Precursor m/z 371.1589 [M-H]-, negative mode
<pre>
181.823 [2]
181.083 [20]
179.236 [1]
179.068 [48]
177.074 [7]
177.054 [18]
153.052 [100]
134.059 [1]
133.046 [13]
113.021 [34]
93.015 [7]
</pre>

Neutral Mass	372.1649
Formula	C21H22F2N2O2
Rdbe	11
Smiles	CC(=O)Nc1ccc(CNC(=O)C2(c3cc(F)cc(F)c3)CCCC2)cc1
Instrument	Bruker timsTOF Pro 2
Collision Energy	60 eV
Ccs	201.1
